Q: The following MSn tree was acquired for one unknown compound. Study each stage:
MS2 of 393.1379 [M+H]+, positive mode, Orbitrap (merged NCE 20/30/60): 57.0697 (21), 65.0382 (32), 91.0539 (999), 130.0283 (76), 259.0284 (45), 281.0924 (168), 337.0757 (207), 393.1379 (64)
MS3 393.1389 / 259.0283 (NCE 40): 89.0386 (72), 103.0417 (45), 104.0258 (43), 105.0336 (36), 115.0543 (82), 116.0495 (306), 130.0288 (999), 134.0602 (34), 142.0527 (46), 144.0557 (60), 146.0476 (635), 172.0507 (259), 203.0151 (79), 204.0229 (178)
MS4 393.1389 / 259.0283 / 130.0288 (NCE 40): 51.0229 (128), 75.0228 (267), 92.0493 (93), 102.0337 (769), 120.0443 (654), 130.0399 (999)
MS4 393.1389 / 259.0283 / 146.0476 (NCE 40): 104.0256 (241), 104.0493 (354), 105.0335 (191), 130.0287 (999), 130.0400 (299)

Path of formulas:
C21H21N4O2S+, minus C10H14 gives C11H7N4O2S+, minus C3H3N3OS gives C8H4NO+
C21H21N4O2S+, minus C10H14 gives C11H7N4O2S+, minus C3HN2OS gives C8H6N2O+
{"formula": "C21H20N4O2S", "smiles": "CCC(C)Sc1nnc(-c2nn(Cc3ccccc3)c(=O)c3ccccc23)o1", "name": "2-benzyl-4-[5-(butan-2-ylsulfanyl)-1,3,4-oxadiazol-2-yl]-1,2-dihydrophthalazin-1-one"}
